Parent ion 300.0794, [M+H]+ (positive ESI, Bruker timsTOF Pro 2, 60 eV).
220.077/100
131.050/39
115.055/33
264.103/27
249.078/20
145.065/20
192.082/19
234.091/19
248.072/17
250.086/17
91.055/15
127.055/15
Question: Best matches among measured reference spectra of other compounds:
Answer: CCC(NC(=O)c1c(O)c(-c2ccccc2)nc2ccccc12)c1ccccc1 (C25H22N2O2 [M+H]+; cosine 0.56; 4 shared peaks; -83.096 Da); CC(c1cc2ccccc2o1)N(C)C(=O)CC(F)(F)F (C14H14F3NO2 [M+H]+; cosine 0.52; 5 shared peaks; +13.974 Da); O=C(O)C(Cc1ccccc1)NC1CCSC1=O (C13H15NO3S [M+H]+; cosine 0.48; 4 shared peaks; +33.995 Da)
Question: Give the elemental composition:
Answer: C17H14ClNO2
Question: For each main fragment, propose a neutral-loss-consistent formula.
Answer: 264.103 C17H14NO2+; 249.078 C16H11NO2+; 220.077 C15H10NO+; 131.050 C9H7O+; 115.055 C9H7+
Question: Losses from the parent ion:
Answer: ClH (hydrogen chloride) to 264.103
Question: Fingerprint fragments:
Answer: 91.055 = benzyl/tropylium
Question: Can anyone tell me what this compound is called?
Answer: 4-[2-(1,3-benzoxazol-2-yl)-2-chloroethenyl]-2,6-dimethylphenol
Question: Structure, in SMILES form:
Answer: Cc1cc(C=C(Cl)c2nc3ccccc3o2)cc(C)c1O
